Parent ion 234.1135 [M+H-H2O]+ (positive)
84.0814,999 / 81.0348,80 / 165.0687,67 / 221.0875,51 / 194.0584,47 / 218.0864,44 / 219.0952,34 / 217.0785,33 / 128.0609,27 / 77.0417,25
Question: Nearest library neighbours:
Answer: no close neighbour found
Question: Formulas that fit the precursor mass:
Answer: C14H13N5 (-1.2 ppm), C13H17NO4 (+4.1 ppm), C11H14FN5O (-5.8 ppm), C8H18ClN5O2 (+7.5 ppm), C7H18N5O3P (+8.2 ppm); 11 CHNOPSFCl formulas within 10 ppm
Question: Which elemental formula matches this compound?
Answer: C13H17NO4
Question: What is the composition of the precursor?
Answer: C13H16NO3+
Question: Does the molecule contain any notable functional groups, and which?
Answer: carboxylic acid; amide; piperidine; furan
Question: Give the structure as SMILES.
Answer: O=C(O)C1CCCCN1C(=O)CCc1ccco1
Question: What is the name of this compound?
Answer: (2R)-1-[3-(furan-2-yl)propanoyl]piperidine-2-carboxylic acid
Question: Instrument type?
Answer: Bruker timsTOF Pro 2
Question: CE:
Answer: 40 eV
Question: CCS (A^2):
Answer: 144.6
